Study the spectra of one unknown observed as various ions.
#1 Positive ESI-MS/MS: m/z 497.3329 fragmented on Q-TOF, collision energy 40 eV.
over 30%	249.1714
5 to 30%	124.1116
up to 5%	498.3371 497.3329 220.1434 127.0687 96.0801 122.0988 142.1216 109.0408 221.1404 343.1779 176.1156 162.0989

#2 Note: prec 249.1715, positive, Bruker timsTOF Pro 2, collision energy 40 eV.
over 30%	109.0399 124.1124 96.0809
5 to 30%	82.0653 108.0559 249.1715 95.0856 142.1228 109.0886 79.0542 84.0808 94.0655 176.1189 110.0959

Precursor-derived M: 248.1628 from 497.3329 as [2M+H]+; 248.1642 from 249.1715 as [M+H]+.
FORMULA	C13H20N4O
FRAGMENTS	from the [2M+H]+ precursor, 249.1714 C13H21N4O+; 124.1116 C8H14N+
SMILES	Cn1ccc(C(=O)NC2(C)CN3CCC2CC3)n1
